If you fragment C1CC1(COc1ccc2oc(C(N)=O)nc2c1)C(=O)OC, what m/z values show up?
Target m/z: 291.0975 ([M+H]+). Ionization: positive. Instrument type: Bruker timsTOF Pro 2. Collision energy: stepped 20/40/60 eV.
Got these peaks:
30-100%: 106.030 113.061 134.024 136.040 162.019 179.046 274.072 291.098
